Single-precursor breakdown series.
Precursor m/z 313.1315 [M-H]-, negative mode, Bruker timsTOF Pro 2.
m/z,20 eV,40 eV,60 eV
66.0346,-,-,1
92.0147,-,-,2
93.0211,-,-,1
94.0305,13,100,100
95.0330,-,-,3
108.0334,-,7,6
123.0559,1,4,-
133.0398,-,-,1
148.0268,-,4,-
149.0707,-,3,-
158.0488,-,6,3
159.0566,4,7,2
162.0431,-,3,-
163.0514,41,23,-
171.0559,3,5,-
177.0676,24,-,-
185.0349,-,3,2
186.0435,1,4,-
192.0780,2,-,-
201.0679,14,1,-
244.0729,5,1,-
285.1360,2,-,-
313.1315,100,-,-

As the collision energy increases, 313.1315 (C16H17N4O3-) gives way to 94.0305 (C5H4NO-) as the dominant ion.
Identify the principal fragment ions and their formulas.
201.0679 C11H9N2O2-, 177.0676 C9H9N2O2-, 163.0514 C8H7N2O2-, 94.0305 C5H4NO-
Which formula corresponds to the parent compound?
C16H18N4O3
Top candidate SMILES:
COc1cncc(N2CCN(C(=O)c3cccc(=O)[nH]3)CC2)c1
